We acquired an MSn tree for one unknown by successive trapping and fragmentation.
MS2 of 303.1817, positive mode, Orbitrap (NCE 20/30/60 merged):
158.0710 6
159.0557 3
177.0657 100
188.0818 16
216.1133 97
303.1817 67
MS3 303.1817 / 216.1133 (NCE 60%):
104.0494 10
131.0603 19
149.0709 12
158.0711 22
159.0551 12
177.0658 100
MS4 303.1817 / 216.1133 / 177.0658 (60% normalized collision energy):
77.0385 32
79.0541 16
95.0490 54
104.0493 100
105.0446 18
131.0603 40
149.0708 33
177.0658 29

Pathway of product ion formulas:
C16H23N4O2+, minus C4H9NO gives C12H14N3O+
{"adduct": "[M+H]+", "formula": "C16H22N4O2", "smiles": "Cc1ccn2cc(C(=O)NCCCN3CCOCC3)nc2c1"}
